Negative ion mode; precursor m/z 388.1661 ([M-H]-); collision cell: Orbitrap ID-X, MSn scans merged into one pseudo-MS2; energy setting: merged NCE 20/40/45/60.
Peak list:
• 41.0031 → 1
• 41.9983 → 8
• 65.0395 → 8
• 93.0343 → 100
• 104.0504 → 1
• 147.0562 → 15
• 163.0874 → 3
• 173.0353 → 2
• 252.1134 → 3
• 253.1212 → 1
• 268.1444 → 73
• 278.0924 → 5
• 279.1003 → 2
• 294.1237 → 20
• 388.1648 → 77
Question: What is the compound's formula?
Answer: C23H23N3O3
Question: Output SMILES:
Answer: Cc1ccc(NC(=O)c2cccc(N(C)C)c2)cc1NC(=O)c1ccc(O)cc1
